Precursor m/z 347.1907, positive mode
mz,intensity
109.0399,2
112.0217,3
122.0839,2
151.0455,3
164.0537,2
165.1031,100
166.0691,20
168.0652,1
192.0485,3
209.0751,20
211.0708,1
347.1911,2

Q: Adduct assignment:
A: [M+H]+
Q: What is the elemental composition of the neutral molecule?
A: C18H26N4OS
Q: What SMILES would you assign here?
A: Cc1cnc(C2CCCN(C(=O)c3cc(C(C)(C)C)nn3C)C2)s1
Q: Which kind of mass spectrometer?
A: Bruker timsTOF Pro 2
Q: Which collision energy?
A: 40 eV
Q: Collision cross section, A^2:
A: 190.0
